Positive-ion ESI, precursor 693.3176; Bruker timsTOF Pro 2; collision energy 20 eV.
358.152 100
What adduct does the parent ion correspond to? [2M+Na]+. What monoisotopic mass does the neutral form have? 335.1634. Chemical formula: C20H21N3O2.
